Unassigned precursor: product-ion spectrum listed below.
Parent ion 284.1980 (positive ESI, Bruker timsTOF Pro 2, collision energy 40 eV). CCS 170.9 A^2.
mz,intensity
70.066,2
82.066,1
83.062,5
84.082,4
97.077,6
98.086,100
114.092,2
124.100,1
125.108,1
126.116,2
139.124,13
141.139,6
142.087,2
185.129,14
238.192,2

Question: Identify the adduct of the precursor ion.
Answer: [M+H]+
Question: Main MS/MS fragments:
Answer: 185.129 C9H17N2O2+, 141.139 C8H17N2+, 139.124 C8H15N2+, 98.086 C5H10N2+, 97.077 C5H9N2+
Question: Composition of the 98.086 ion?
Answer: C5H10N2+
Question: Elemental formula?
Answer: C14H25N3O3
Question: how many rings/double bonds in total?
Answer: 4
Question: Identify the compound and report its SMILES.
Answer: CCC(C(=O)O)N1CCN(CC(=O)N2CCCC2)CC1
